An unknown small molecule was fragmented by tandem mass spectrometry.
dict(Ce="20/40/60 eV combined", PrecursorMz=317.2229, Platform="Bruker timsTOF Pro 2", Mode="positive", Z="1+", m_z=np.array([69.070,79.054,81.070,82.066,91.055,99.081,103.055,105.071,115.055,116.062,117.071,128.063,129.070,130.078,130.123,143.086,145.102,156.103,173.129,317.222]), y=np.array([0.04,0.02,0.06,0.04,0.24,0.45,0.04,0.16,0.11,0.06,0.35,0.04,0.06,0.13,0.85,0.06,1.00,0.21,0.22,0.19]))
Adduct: [M+H]+
Neutral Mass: 316.2151
Precursor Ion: C19H29N2O2+
Fragments: 145.102 C11H13+, 130.123 C7H16NO+, 117.071 C9H9+, 99.081 C6H11O+, 91.055 C7H7+
Diagnostic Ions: 91.055 = benzyl/tropylium
Formula: C19H28N2O2
Rdbe: 7
Groups: urea; benzene ring
Smiles: CN(CC1CCOCC1)C(=O)NC1CCCCc2ccccc21
